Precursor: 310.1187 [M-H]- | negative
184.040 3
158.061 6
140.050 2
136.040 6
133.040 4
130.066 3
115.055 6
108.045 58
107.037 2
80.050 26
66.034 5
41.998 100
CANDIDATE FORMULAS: C12H18ClN7O (-0.5 ppm), C17H17N3O3 (-3.3 ppm), C9H19ClFN7O2 (-4.2 ppm); 19 CHNOPSFCl formulas within 5 ppm
FORMULA: C17H17N3O3
FRAGMENTS: 108.045 C6H6NO-, 80.050 C5H6N-, 41.998 CNO-
SMILES: C(N)(=O)C1Cc2ccccc2CN1C(=O)c1cc(C)[nH]c(=O)c1
INSTRUMENT: Orbitrap ID-X
COLLISION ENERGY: NCE 60
